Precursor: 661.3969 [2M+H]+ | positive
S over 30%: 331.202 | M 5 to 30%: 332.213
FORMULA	C19H26N2O3
INSTRUMENT	Bruker timsTOF Pro 2
COLLISION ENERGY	20 eV
CCS	260.4
